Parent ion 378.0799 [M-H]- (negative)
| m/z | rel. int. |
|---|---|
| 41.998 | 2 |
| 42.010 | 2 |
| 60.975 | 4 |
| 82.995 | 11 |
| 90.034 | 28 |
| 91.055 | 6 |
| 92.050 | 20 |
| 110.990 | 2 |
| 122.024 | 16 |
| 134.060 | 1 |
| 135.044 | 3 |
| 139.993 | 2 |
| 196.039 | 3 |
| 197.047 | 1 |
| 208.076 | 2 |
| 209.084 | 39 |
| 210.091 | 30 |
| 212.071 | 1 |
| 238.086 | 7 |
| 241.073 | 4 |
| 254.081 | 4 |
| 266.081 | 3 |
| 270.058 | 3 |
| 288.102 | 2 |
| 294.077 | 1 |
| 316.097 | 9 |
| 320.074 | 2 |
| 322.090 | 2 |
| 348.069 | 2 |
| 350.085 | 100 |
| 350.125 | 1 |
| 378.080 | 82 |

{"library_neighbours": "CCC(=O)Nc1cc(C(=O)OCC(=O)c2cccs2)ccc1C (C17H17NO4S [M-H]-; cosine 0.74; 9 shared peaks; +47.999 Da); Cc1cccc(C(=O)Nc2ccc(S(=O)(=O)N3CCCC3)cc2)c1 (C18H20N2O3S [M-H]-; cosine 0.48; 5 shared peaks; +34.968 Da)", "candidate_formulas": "C13H13N7O7 (-1.2 ppm), C21H17NO4S (-1.7 ppm), C14H23ClN3O3PS (-3.8 ppm); 73 CHNOPSFCl formulas within 5 ppm", "formula": "C21H17NO4S", "smiles": "Cc1ccc(C(=O)Nc2cccc(C(=O)OCC(=O)c3cccs3)c2)cc1", "instrument": "Orbitrap ID-X", "collision_energy": "merged NCE 20/30/60"}
